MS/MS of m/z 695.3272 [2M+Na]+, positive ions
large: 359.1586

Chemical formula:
C17H24N2O5
Fragment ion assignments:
359.1586 C17H24N2NaO5+
Rings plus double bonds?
7
Which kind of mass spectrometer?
Bruker timsTOF Pro 2
Collision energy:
20 eV
CCS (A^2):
247.0
